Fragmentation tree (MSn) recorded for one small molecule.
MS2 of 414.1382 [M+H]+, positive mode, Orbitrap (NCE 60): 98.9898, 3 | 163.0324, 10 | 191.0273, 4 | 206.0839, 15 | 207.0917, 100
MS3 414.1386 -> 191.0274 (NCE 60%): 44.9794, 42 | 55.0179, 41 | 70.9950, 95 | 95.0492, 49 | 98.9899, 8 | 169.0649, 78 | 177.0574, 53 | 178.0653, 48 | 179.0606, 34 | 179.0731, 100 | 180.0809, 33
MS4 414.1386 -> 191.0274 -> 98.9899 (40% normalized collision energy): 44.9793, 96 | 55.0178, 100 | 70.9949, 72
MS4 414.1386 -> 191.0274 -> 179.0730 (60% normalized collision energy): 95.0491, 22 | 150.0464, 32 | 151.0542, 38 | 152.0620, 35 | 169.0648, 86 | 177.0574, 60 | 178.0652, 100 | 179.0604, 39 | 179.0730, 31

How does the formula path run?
C23H20N5OS+ -(C14H13N3)-> C9H7N2OS+
FORMULA: C23H19N5OS
SMILES: c1sc(-n2cccc2)nc1CC(=O)NC(c1ccccc1)c1nc2ccccc2[nH]1
